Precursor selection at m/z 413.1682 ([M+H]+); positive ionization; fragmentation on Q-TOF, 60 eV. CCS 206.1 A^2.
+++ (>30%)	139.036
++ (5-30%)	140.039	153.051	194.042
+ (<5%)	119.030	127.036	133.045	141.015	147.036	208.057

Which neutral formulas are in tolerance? C23H22F2N2O3 (+2.6 ppm), C17H30ClF5OS (-4.1 ppm), C18H22F6N2O2 (+5.8 ppm), C19H25FN2O7 (-8.9 ppm); 149 CHNOPSFCl formulas within 10 ppm. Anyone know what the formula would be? C23H22F2N2O3. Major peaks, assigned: 208.057 C11H8F2NO+; 194.042 C10H6F2NO+. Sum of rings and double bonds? 13. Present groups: amide; benzene ring; morpholine; aryl fluoride. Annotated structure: CC1CN(C(=O)CCc2ncc(-c3c(F)cccc3F)o2)CC(c2ccccc2)O1.
